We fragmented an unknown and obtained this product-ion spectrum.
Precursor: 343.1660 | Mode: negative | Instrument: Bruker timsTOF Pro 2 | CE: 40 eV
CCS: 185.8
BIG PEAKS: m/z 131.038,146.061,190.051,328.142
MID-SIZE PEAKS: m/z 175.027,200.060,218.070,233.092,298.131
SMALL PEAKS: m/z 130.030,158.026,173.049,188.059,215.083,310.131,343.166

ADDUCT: [M-H]-
FORMULA: C19H24N2O4
GROUPS: amide, alcohol, methoxy, benzene ring, indole, morpholine
SMILES: COc1ccc2[nH]c(C(=O)N3CCOCC3C3CCCC3O)cc2c1
